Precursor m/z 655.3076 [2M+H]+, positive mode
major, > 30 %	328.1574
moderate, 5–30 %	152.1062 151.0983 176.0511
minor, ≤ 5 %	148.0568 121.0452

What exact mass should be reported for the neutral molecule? 327.1495. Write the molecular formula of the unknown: C17H18FN5O. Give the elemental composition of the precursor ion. C34H37F2N10O2+. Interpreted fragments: 328.1574 C17H19FN5O+; 176.0511 C10H7FNO+; 151.0983 C7H11N4+. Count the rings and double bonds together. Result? 11. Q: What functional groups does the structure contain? tertiary amine; benzene ring; aryl fluoride. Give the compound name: 4-({3-ethyl-5H,6H,7H,8H-[1,2,4]triazolo[4,3-a]pyrazin-7-yl}methyl)-2-(4-fluorophenyl)-1,3-oxazole. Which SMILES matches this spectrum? CCc1nnc2n1CCN(Cc1coc(-c3ccc(F)cc3)n1)C2. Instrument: Bruker timsTOF Pro 2. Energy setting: stepped 20/40/60 eV. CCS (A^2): 243.2.
